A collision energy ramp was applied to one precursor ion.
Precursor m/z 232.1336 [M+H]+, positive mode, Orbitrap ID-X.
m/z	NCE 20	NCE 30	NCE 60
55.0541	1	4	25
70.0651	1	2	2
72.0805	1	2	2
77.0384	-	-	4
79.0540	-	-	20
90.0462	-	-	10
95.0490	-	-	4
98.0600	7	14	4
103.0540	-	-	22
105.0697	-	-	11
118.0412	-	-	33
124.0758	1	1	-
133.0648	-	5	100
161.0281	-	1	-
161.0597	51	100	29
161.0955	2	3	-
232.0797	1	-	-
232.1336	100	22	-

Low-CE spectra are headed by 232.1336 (C14H18NO2+); high-CE spectra are headed by 133.0648 (C9H9O+).
What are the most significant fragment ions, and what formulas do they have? 161.0597 C10H9O2+, 133.0648 C9H9O+, 118.0412 C8H6O+, 105.0697 C8H9+, 103.0540 C8H7+, 98.0600 C5H8NO+, 79.0540 C6H7+, 55.0541 C4H7+. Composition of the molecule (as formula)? C14H17NO2. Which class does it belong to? Phenylpropanoids and polyketides > Cinnamic acids and derivatives. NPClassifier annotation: Alkaloids > Lysine alkaloids > Piperidine alkaloids. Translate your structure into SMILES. COc1ccc(C=CC(=O)N2CCCC2)cc1. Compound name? Piperlotine A.
